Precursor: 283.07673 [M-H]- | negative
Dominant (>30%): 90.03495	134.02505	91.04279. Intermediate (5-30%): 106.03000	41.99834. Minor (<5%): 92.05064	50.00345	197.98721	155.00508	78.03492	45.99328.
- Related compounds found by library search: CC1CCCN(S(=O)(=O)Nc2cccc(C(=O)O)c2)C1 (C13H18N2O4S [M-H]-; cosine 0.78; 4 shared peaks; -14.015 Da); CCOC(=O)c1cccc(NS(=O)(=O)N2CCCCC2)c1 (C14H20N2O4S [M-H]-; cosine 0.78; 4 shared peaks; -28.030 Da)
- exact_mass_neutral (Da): 284.0831
- Which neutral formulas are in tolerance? C10H21O5PS (-2.6 ppm), C12H16N2O4S (+3.3 ppm), C8H15F2N4O3P (-3.4 ppm), C15H13ClN4 (+4.0 ppm); 21 CHNOPSFCl formulas within 5 ppm
- Which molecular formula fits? C12H16N2O4S
- Structural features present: carboxylic acid, aniline nitrogen, sulfonamide, benzene ring, piperidine
- Molecular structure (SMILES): O=S(=O)(Nc1ccccc1C(=O)O)N1CCCCC1
- MS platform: Orbitrap ID-X
- Which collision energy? 60% (normalized)
